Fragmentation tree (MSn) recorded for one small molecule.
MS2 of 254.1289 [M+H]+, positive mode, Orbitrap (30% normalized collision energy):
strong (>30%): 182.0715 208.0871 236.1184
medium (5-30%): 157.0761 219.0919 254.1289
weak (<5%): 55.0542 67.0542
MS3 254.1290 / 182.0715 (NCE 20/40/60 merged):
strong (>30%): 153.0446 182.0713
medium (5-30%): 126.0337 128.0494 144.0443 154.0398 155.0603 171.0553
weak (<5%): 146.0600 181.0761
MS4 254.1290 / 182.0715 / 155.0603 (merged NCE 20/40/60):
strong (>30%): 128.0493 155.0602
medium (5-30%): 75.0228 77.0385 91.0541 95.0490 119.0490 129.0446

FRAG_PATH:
C15H16N3O+, minus C4H8O gives C11H8N3+, minus CHN gives C10H7N2+
- Formula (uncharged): C15H15N3O
- Resolved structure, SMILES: N#Cc1cc2ccccc2nc1N1CCC(O)CC1
